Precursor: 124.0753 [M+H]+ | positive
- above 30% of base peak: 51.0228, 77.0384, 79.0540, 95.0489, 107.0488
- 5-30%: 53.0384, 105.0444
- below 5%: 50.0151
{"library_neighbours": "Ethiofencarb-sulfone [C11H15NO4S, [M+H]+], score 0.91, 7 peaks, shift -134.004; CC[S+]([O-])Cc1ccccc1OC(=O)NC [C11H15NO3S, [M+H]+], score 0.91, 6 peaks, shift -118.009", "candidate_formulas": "C7H9NO (-3.2 ppm)", "formula": "C7H9NO", "neutral_losses": "H3N (ammonia) to 107.0488", "class": "Benzene and substituted derivatives", "smiles": "NCc1ccccc1O", "name": "2-(Aminomethyl)phenol", "instrument": "Orbitrap ID-X, MSn scans merged into one pseudo-MS2", "collision_energy": "NCE 15/20/40/60 merged"}
